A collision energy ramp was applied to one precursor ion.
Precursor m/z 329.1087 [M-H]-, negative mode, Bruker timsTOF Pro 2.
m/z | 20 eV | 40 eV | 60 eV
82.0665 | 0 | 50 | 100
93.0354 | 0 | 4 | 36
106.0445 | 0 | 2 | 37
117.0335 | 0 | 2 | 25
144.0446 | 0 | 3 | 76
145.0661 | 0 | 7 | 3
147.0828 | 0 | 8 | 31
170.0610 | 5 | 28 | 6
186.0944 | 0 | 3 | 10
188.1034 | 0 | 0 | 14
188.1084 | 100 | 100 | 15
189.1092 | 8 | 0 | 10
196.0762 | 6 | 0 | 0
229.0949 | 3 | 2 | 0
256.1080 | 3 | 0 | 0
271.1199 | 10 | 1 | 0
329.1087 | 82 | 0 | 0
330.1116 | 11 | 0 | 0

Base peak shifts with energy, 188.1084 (C12H14NO-) first, then 82.0665 (C5H8N-) at the top of the ramp.
fragments	188.1084 C12H14NO-, 170.0610 C11H8NO-, 117.0335 C8H5O-, 82.0665 C5H8N-
formula	C16H18N4O2S
smiles	c1(C(C)N(CC)C(=O)Nc2nnc(C)s2)cc2ccccc2o1
